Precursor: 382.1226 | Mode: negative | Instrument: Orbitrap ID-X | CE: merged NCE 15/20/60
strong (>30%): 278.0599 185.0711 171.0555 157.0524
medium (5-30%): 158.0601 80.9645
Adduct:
[M-H]-
Which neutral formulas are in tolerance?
C8H21F4N9S2 (+0.3 ppm), C20H21N3O3S (-1.3 ppm), C16H24ClF2NO5 (-3.2 ppm); 58 CHNOPSFCl formulas within 5 ppm
Which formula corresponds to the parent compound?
C20H21N3O3S
MS2 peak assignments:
278.0599 C12H12N3O3S-
Anyone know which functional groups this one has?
sulfonamide; benzene ring
Canonical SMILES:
C(Cc1ccccc1)S(=O)(=O)NCCn1nc(-c2ccccc2)ccc1=O
